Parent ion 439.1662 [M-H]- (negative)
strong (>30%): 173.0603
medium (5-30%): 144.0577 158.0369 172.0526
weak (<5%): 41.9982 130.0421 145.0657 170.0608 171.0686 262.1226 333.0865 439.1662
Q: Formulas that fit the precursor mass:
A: C27H24N2O4 (-0.3 ppm), C24H25FN2O5 (-2.9 ppm), C16H33Cl2F3N4S (-4.6 ppm); 105 CHNOPSFCl formulas within 5 ppm
Q: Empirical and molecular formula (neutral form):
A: C27H24N2O4
Q: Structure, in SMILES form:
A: c1ccccc1CN1C(=O)C(=Cc2c(C)cc(O)cc2C)C(=O)N(Cc2ccccc2)C1=O
Q: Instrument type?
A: Orbitrap ID-X
Q: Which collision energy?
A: 60% (normalized)
